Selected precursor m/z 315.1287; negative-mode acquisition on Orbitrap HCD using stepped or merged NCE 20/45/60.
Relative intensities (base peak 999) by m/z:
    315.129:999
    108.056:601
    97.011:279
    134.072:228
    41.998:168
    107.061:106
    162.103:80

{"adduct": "[M-H]-", "neutral_mass": "316.1358", "precursor_ion": "C16H19N4OS-", "fragments": "134.072 C7H8N3-; 108.056 C5H6N3-; 97.011 C5H5S-", "diagnostic_ions": "41.998 = cyanate", "formula": "C16H20N4OS", "rdbe": "9", "groups": "amide; piperidine; thiophene; pyrimidine", "smiles": "Cc1csc(C(=O)N2CCC(Nc3cc(C)ncn3)CC2)c1", "name": "6-methyl-N-[1-(4-methylthiophene-2-carbonyl)piperidin-4-yl]pyrimidin-4-amine"}
